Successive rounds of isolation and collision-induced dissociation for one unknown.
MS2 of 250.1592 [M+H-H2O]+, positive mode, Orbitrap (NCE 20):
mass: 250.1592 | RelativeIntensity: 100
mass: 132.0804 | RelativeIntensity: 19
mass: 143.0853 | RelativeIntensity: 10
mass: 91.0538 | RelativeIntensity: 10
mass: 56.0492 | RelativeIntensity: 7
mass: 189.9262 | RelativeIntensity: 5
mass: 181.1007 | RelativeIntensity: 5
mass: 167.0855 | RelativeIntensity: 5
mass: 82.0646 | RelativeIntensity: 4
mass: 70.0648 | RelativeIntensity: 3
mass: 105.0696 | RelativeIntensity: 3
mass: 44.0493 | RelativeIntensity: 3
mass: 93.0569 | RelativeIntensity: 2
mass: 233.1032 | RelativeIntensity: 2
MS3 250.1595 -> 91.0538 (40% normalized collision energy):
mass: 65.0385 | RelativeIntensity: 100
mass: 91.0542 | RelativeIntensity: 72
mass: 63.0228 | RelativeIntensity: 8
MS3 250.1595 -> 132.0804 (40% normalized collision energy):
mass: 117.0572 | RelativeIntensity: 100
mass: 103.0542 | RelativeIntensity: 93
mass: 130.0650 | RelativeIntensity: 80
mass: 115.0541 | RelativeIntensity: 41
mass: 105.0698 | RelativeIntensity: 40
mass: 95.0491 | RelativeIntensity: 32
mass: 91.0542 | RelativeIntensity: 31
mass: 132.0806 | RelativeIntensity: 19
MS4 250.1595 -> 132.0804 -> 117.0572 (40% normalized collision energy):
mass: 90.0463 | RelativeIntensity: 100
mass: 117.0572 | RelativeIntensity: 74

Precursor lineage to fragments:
C18H20N+ -(C11H13N)-> C7H7+
C18H20N+ -(C9H10)-> C9H10N+ -(CH3)-> C8H7N+
Assigned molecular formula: C18H21NO. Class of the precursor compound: Benzene and substituted derivatives / Diphenylmethanes. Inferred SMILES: OC(c1ccccc1)(c1ccccc1)C1CCNCC1. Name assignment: Azacyclonol.
